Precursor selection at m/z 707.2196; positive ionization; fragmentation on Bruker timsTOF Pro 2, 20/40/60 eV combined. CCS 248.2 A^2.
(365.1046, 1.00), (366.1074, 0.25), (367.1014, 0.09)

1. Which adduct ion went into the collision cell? [2M+Na]+
2. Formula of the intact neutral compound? C17H18N4O2S
3. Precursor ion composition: C34H36N8NaO4S2+
